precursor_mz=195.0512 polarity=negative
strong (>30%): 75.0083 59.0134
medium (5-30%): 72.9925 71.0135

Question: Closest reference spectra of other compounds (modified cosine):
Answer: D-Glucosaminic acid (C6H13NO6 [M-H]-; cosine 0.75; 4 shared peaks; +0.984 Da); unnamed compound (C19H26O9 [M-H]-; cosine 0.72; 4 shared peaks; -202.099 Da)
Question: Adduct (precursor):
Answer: [M-H]-
Question: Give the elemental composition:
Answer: C6H12O7
Question: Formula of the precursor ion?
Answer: C6H11O7-
Question: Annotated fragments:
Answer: 75.0083 C2H3O3-, 72.9925 C2HO3-, 71.0135 C3H3O2-, 59.0134 C2H3O2-
Question: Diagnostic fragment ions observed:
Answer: 59.0134 = acetate or sugar cross-ring ion
Question: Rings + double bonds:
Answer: 1
Question: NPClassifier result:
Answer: Carbohydrates / Saccharides
Question: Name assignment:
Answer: gluconic acid
Question: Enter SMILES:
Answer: O=C(O)C(O)C(O)C(O)C(O)CO
Question: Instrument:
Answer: Orbitrap ID-X
Question: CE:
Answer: NCE 60
